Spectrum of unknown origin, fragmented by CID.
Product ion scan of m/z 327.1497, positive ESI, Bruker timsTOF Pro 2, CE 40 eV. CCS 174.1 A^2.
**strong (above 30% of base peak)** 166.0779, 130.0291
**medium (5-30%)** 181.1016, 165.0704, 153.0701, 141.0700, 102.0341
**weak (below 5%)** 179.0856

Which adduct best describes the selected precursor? [M+H]+. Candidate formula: C22H18N2O. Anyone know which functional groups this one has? amide, nitrile, benzene ring, pyrrolidine. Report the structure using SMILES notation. N#Cc1cccc(C(=O)N2CCCC2c2cccc3ccccc23)c1.
